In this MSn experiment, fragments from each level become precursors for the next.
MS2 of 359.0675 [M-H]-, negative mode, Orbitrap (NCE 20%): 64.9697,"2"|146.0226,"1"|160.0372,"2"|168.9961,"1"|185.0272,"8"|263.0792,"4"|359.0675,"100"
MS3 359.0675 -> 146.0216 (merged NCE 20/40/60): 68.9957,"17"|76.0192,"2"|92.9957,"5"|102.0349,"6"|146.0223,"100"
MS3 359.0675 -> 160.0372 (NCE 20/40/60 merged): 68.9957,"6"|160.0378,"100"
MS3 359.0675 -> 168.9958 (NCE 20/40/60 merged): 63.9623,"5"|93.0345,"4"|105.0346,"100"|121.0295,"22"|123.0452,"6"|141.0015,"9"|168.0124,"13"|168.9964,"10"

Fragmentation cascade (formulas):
C15H14F3N2O3S- -(C9H11NO3S)-> C6H3F3N-
C15H14F3N2O3S- -(C8H9NO3S)-> C7H5F3N-
C15H14F3N2O3S- -(C8H9F3N2)-> C7H5O3S-
- Which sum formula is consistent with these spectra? C15H15F3N2O3S
- Deduced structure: COCc1ccccc1S(=O)(=O)NCc1cccc(C(F)(F)F)n1
